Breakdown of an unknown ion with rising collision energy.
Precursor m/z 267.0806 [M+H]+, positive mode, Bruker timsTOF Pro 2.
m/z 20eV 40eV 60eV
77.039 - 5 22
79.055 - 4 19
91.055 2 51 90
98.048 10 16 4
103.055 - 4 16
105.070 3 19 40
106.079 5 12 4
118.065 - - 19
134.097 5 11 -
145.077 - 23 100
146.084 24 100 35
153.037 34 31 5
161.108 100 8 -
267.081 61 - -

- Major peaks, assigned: 153.037 C8H9OS+, 106.079 C8H10+, 105.070 C8H9+, 103.055 C8H7+, 98.048 C4H6N2O+, 91.055 C7H7+, 77.039 C6H5+
- What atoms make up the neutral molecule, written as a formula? C12H14N2O3S
- Compound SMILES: Cc1nc(CS(=O)(=O)c2ccc(C)c(C)c2)no1
